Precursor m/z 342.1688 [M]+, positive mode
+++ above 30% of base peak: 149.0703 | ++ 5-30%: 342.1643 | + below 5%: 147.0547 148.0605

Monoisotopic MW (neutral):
342.1692
Candidate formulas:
C10H24ClFN8O2 (-0.4 ppm), C18H22N4O3 (+0.5 ppm), C15H31FO3S2 (-1.5 ppm), C10H26N6O5S (+2.4 ppm); 25 CHNOPSFCl formulas within 5 ppm
Molecular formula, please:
C18H22N4O3
The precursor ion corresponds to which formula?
C18H22N4O3+
Proposed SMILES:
O=C(c1ccc(NC)c(N)c1)N(CCC(=O)OCC)c1ccccn1
Instrument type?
Orbitrap ID-X
Collision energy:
NCE 20%
